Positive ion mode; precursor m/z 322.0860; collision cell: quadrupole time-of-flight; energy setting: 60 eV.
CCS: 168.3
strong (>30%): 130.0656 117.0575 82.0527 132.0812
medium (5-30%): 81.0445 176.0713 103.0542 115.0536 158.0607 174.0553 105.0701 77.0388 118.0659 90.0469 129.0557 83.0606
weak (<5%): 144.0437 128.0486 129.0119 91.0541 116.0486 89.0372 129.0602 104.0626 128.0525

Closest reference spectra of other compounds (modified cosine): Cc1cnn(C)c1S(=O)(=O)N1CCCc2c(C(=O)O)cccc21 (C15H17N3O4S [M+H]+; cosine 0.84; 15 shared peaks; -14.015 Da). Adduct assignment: [M+H]+. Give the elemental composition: C14H15N3O4S. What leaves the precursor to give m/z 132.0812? C5H6N2O4S. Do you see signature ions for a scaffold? 77.0388 = phenyl. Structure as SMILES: Cn1cc(S(=O)(=O)N2CCCc3c(C(=O)O)cccc32)cn1.
